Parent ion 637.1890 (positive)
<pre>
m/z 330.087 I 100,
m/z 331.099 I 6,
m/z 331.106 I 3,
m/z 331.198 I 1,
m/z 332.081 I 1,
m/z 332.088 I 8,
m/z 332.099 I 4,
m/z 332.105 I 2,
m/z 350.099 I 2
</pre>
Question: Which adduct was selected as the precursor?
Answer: [2M+Na]+
Question: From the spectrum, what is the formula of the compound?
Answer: C14H17N3O3S
Question: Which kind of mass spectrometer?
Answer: Bruker timsTOF Pro 2
Question: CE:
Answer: 20 eV
Question: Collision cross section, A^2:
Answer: 252.4
